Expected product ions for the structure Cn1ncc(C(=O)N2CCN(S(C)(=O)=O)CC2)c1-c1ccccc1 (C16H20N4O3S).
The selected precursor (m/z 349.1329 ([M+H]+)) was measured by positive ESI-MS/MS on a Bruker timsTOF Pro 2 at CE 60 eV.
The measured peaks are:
Low abundance (below 5%): m/z 114.047 / 118.066 / 158.061
Less abundant (5-30%): m/z 77.039 [C6H5+] / 89.039 / 103.055 / 116.050 / 128.059 / 130.066 / 142.052 / 144.045
Abundant (above 30% of base peak): m/z 185.072 [C11H9N2O+]
